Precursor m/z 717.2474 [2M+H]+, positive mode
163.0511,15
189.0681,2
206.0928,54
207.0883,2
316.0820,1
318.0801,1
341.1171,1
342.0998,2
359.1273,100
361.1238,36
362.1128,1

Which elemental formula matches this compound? C18H19ClN4O2. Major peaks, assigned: 359.1273 C18H20ClN4O2+, 206.0928 C10H12N3O2+, 163.0511 C8H7N2O2+. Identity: {3-[2-(3-chlorophenyl)piperazine-1-carbonyl]phenyl}urea. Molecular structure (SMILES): NC(=O)Nc1cccc(C(=O)N2CCNCC2c2cccc(Cl)c2)c1. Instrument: Bruker timsTOF Pro 2. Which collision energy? 40 eV. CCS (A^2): 267.7.
